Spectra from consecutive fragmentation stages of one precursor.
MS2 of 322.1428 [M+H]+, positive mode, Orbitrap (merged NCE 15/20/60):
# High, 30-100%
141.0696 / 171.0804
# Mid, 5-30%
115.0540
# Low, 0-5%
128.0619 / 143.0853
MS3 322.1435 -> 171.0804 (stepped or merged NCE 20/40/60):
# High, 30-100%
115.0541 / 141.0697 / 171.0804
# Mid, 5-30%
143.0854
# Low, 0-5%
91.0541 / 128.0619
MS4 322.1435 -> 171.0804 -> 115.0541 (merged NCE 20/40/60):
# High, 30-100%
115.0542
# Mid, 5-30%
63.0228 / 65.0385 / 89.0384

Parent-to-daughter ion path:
C20H20NO3+ -(C8H9NO2)-> C12H11O+ -(C3H4O)-> C9H7+
Formula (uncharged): C20H19NO3
What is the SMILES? COc1ccc2ccccc2c1CNCc1ccc2c(c1)OCO2
